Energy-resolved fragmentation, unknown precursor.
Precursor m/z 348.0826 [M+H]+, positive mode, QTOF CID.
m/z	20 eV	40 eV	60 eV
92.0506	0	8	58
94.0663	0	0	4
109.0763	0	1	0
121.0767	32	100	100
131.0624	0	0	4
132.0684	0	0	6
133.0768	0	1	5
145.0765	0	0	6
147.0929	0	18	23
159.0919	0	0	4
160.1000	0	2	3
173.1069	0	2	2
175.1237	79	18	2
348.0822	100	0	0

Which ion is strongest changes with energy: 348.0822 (C15H19BrN5+) at the low end, 121.0767 (C7H9N2+) at the high end.
What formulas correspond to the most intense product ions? 175.1237 C11H15N2+; 147.0929 C9H11N2+; 121.0767 C7H9N2+; 92.0506 C6H6N+
Elemental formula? C15H18BrN5
SMILES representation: Cc1ccc(N2CCC(Nc3ncc(Br)cn3)CC2)nc1
